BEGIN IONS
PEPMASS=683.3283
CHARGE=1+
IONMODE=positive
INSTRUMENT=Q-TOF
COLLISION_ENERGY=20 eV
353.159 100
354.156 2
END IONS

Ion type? [2M+Na]+. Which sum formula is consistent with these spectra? C17H22N4O3. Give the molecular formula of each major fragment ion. 353.159 C17H22N4NaO3+.
